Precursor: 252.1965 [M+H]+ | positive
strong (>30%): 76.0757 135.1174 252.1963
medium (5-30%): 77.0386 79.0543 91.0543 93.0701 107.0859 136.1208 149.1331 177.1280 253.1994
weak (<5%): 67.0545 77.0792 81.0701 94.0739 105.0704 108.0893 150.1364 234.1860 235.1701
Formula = C15H25NO2
Precursor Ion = C15H26NO2+
Groups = amide, alcohol
Smiles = O=C(CC12CC3CC(CC(C3)C1)C2)NCCCO
Name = 2-(adamantan-1-yl)-N-(3-hydroxypropyl)acetamide
Instrument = Bruker timsTOF Pro 2
Collision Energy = 20/40/60 eV combined
Ccs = 162.4
